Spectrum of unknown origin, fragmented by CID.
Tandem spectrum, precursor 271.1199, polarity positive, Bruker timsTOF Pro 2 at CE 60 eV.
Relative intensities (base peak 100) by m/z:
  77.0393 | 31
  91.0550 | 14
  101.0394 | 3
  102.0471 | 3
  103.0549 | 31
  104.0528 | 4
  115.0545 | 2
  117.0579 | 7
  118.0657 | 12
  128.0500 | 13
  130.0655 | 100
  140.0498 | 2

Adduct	[M+H]+
Formula	C14H14N4O2
Smiles	CNC(=O)Cc1noc(Cc2c[nH]c3ccccc23)n1
